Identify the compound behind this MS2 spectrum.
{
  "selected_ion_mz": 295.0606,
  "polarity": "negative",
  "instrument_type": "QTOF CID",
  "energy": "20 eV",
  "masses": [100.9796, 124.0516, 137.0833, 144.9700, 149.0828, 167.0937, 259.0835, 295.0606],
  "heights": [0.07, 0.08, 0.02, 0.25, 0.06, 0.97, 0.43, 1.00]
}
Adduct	[M-H]-
Formula	C12H13ClN4O3
Smiles	Cc1n[nH]c(C2CN(C(=O)c3ccc(Cl)o3)CCO2)n1
Name	4-(5-chlorofuran-2-carbonyl)-2-(3-methyl-1H-1,2,4-triazol-5-yl)morpholine
